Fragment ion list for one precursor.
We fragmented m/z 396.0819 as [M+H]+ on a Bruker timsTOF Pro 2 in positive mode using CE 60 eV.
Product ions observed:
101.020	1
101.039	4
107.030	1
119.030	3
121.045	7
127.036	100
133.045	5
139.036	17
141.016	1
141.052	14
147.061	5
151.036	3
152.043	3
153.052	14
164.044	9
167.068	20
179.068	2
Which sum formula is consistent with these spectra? C19H16ClF2NO4. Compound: N-(6-chloro-1,3-dioxaindan-5-yl)-4-(2,4-difluorophenyl)oxane-4-carboxamide. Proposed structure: O=C(Nc1cc2c(cc1Cl)OCO2)C1(c2ccc(F)cc2F)CCOCC1.
